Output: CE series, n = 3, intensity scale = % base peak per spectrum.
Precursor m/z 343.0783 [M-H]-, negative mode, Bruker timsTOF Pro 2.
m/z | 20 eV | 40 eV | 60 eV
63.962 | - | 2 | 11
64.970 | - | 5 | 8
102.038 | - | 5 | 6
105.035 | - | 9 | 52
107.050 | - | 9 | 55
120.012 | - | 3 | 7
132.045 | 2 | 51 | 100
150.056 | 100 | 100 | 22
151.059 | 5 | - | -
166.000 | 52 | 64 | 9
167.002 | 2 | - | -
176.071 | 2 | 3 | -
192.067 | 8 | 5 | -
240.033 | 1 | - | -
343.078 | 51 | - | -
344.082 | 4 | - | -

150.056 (C8H8NO2-) rules the low-energy spectrum, and 132.045 (C8H6NO-) rules the high-energy one.
FORMULA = C14H20N2O4S2
SMILES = Cc1ccc(C(=O)NCCS(=O)(=O)N2CCSCC2)c(O)c1
